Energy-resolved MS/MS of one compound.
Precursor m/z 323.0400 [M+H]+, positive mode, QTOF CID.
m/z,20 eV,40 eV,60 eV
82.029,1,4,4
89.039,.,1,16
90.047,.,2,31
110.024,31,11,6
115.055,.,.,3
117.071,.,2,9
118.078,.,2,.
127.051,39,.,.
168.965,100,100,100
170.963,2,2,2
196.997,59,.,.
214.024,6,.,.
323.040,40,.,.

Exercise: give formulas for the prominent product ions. 196.997 C9H10Br+, 168.965 C7H6Br+, 127.051 C5H7N2O2+, 110.024 C5H4NO2+, 90.047 C7H6+, 89.039 C7H5+
Suggest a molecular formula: C14H15BrN2O2
Connectivity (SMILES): CC(Cc1ccccc1Br)NC(=O)Cc1ccon1
